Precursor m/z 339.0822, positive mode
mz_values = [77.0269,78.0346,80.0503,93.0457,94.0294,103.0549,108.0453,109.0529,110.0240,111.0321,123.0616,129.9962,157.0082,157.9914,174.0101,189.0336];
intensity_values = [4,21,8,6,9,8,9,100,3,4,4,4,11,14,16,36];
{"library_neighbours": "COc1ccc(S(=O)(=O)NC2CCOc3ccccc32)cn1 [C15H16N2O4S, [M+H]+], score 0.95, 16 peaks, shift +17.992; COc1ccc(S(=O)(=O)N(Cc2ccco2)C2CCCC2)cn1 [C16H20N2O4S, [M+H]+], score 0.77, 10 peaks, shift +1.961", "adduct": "[M+H]+", "formula": "C15H15FN2O4S", "fragments": "129.9962 C4H4NO2S+; 123.0616 C8H8F+", "groups": "methoxy, sulfonamide, benzene ring, pyridine, aryl fluoride", "smiles": "COc1ccc(S(=O)(=O)NC2CCOc3ccc(F)cc32)cn1", "instrument": "Bruker timsTOF Pro 2", "collision_energy": "60 eV", "ccs": "167.2"}
